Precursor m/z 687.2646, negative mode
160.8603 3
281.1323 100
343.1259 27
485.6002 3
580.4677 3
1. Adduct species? [2M-H]-
2. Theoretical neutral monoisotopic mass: 344.1372
3. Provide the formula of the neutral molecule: C18H20N2O5
4. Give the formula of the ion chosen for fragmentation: C36H39N4O10-
5. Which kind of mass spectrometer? Bruker timsTOF Pro 2
6. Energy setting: 40 eV
7. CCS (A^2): 256.4
